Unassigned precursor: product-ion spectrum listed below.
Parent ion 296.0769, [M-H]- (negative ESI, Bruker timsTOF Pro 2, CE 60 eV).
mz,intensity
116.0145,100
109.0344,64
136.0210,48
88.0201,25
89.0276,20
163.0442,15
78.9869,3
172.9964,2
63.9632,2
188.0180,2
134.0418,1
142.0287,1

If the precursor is [M-H]-, then M = 296.0769 + 1.0073 = 297.0842 Da.
Mass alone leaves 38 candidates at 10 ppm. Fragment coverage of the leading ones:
C14H14ClF2N3 -0.9 ppm, 98%
C14H16FNO3S +2.3 ppm, 100%
C15H9F2N5 +5.3 ppm, 97%
C17H15NO2S +6.1 ppm, 99%
Peak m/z 172.9964 is consistent with C6H4FNO2S-, a subformula of C14H16FNO3S but not of C17H15NO2S.
On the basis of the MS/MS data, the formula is C14H16FNO3S (+2.3 ppm; 7 rings and double bonds).
Peak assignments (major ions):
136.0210 C7H3FNO-, loss of C7H12O2S
116.0145 C7H2NO-, loss of C7H13FO2S
89.0276 C6H3N-, loss of C8H12FO3S
78.9869 CH3O2S-, loss of C13H12FNO
Fragment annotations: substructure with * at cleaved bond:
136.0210 *C(=O)Nc1ccc(*)c(F)c1
78.9869 *S(C)(=O)=O
The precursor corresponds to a C14H16FNO3S species with structure CS(=O)(=O)c1ccc(NC(=O)C2CC=CCC2)cc1F.
